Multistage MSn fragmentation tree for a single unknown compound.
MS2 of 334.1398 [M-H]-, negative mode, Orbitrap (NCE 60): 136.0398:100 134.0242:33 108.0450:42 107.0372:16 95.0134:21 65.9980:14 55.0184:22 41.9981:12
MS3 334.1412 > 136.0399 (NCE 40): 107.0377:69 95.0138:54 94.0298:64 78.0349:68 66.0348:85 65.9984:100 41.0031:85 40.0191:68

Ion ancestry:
C16H20N3O5- -(C9H14N2O3)-> C7H6NO2-
FORMULA: C16H21N3O5
SMILES: NC(=O)C1(O)CCCN(C(C)C(=O)Nc2ccc3c(c2)OCO3)C1
